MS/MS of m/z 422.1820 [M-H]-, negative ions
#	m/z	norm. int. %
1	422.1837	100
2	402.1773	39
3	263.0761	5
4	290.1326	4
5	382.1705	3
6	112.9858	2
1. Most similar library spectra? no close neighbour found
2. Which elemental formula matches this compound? C20H24F3N5O2
3. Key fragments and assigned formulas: 402.1773 C20H22F2N5O2-, 382.1705 C20H21FN5O2-, 290.1326 C15H17FN3O2-
4. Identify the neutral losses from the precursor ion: FH (hydrogen fluoride) to 402.1773
5. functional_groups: amide, tertiary amine, benzene ring, piperidine, pyrazole, aryl fluoride
6. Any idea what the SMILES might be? C(=O)(CN1CCCCC1C)Nc1ccc(F)c(NC(=O)c2cnn(C)c2C(F)F)c1
7. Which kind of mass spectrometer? Orbitrap ID-X
8. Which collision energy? NCE 20%
